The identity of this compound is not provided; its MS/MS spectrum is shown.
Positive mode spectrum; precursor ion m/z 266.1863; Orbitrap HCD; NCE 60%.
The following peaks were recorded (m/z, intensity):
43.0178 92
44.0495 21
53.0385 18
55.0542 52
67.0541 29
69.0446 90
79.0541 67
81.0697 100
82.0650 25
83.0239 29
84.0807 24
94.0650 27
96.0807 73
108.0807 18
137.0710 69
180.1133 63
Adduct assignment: [M+H]+. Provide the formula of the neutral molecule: C14H23N3O2. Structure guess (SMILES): Cc1noc(C2CCN(CC3CCCCO3)CC2)n1.
